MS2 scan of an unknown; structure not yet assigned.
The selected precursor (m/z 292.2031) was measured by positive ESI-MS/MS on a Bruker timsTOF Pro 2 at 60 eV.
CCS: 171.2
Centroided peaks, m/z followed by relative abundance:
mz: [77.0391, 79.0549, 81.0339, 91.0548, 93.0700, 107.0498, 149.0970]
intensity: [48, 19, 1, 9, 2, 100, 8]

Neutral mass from [M+H]+: 292.2031 - 1.0073 = 291.1958 Da.
We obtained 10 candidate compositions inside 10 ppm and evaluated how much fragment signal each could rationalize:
C13H26FN3O3 0.0 ppm, 68%
C9H25N9S +1.6 ppm, 69%
C16H25N3O2 +3.9 ppm, 100%
C11H26ClN7 +6.9 ppm, 58%
C21H25N -9.9 ppm, 42%
Looks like C16H25N3O2 is the answer: fragments fit, +3.9 ppm, RDBE 6.
Explained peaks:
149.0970 C10H13O+, loss of C6H13N3O
107.0498 C7H7O+, loss of C9H19N3O
91.0548 C7H7+, loss of C9H19N3O2; benzyl/tropylium
79.0549 C6H7+, loss of C10H19N3O2
77.0391 C6H5+, loss of C10H21N3O2; phenyl
Solution: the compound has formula C16H25N3O2 and SMILES N1(Cc2cccc(OCCC)c2)CCCN(C(N)=O)CC1.
